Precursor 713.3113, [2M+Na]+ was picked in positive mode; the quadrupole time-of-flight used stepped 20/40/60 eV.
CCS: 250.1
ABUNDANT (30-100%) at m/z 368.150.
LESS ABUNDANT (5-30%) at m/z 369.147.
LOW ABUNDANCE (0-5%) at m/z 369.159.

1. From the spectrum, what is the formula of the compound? C17H20FN5O2
